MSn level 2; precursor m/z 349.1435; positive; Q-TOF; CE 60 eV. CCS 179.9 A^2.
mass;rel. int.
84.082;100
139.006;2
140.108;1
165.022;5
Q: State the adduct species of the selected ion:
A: [M+H]+
Q: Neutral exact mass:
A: 348.1353
Q: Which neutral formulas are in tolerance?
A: C17H21ClN4O2 (+2.6 ppm), C17H20F4O3 (+3.9 ppm), C16H29O2PS2 (+4.5 ppm), C20H17FN4O (-6.9 ppm), C14H27ClF2O3S (+7.1 ppm); 82 CHNOPSFCl formulas within 10 ppm
Q: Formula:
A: C17H21ClN4O2
Q: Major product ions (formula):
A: 165.022 C8H6ClN2+; 84.082 C5H10N+
Q: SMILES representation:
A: c1cc(Cl)cn2cc(CNC(=O)C3CCCCN3C(=O)CC)nc12
Q: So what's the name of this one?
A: N-({6-chloroimidazo[1,2-a]pyridin-2-yl}methyl)-1-propanoylpiperidine-2-carboxamide
